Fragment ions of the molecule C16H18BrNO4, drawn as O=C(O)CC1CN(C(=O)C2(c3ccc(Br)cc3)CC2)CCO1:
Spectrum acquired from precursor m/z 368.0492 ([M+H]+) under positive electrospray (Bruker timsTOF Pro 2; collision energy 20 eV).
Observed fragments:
115.054: 2 "C9H7+", 116.063: 39 "C9H8+", 128.071: 17 "C6H10NO2+", 149.024: 3 "C8H5O3+", 194.981: 100 "C9H8Br+", 218.080: 2, 222.976: 81 "C10H8BrO+", 340.054: 8 "C15H19BrNO3+", 368.050: 38 "C16H19BrNO4+"
